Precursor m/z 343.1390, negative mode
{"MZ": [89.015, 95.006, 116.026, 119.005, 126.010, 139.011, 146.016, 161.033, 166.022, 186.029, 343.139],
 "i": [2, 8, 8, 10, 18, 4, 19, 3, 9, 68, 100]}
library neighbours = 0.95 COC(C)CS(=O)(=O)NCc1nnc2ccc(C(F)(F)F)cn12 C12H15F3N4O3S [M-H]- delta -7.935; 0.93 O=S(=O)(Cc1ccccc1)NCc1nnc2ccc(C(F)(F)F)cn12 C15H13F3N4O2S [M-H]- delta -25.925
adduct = [M-H]-
candidate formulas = C15H19F3N4O2 (+0.8 ppm), C11H26FN4O3PS (+4.5 ppm), C20H24O3S (+4.8 ppm); 64 CHNOPSFCl formulas within 10 ppm
formula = C15H19F3N4O2
smiles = CCC(C)C(OC)C(=O)NCc1nnc2ccc(C(F)(F)F)cn12
name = 2-methoxy-3-methyl-N-{[6-(trifluoromethyl)-[1,2,4]triazolo[4,3-a]pyridin-3-yl]methyl}pentanamide
instrument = Bruker timsTOF Pro 2
collision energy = 20/40/60 eV combined
ccs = 173.8
